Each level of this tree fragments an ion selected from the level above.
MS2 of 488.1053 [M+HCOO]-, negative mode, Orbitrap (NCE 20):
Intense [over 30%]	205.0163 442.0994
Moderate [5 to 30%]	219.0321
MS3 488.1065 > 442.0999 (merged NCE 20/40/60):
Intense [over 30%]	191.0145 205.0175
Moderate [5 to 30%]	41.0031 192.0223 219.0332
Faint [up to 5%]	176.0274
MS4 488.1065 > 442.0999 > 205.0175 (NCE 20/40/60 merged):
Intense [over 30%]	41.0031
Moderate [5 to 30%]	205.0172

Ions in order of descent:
C23H23ClN3O5S- -(CH2O2)-> C22H21ClN3O3S- -(C12H15NO2S)-> C10H6ClN2O-
- Formula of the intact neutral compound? C22H22ClN3O3S
- Resolved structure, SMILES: O=c1ccc(-c2ccc(Cl)cc2)nn1CCNS(=O)(=O)c1ccc2c(c1)CCCC2
